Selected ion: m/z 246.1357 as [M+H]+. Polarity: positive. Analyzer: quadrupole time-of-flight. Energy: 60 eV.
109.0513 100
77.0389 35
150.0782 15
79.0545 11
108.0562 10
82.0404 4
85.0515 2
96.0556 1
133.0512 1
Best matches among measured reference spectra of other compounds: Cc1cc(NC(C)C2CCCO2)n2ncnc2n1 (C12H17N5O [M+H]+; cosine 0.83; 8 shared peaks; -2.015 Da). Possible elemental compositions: C12H15N5O (+3.1 ppm), C11H20ClN3O (-4.4 ppm), C12H23NS2 (+5.0 ppm), C6H17F2N5O3 (-6.2 ppm), C7H15F4N5 (+8.4 ppm); 8 CHNOPSFCl formulas within 10 ppm. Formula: C12H15N5O. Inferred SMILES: Cc1cc(NC2C=CC(CO)C2)n2ncnc2n1.
